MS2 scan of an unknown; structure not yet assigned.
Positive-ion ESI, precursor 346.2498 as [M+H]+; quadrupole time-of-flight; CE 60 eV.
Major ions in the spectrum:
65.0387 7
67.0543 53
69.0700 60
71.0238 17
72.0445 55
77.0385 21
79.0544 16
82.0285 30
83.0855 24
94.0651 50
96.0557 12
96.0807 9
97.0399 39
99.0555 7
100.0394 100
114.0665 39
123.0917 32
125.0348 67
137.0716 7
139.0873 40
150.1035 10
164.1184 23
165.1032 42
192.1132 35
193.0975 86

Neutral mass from [M+H]+: 346.2498 - 1.0073 = 345.2425 Da.
At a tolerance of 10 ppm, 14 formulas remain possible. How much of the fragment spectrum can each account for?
C13H31N9S +0.6 ppm, 77%
C18H36NO3P -2.2 ppm, 79%
C20H31N3O2 +2.6 ppm, 100%
C15H32ClN7 +5.1 ppm, 78%
C13H28FN9O +7.1 ppm, 96%
Given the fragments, C20H31N3O2 is the most plausible formula (+2.6 ppm; RDBE 7).
Diagnostic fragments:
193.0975 C10H13N2O2+, loss of C10H19N
125.0348 C5H5N2O2+, loss of C15H27N
94.0651 C6H8N+, loss of C14H24N2O2
69.0700 C5H9+, loss of C15H23N3O2
67.0543 C5H7+, loss of C15H25N3O2
Q: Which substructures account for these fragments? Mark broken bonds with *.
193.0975 *C(=O)CCc1nnc(C2CCCC2)o1
125.0348 *C(=O)CCc1nnc(*)o1
94.0651 *N(*)C1CCCCC1
69.0700 *C1CCCC1
All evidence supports C20H31N3O2 with the connectivity O=C(CCc1nnc(C2CCCC2)o1)N(CC1CC1)C1CCCCC1.
